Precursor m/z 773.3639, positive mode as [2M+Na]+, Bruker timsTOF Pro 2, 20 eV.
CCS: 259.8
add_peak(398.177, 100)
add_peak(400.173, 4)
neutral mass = 375.1868
formula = C21H29NO3S
precursor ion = C42H58N2NaO6S2+
